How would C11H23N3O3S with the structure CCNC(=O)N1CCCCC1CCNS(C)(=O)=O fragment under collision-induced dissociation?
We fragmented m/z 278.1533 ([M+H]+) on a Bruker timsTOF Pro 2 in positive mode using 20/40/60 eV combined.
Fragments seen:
strong (>30%): 155.1185 207.1167 233.0956
medium (5-30%): 84.0813 95.0865 108.0121 112.0761 112.1127 209.1132 278.1515
weak (<5%): 67.0550 70.0655
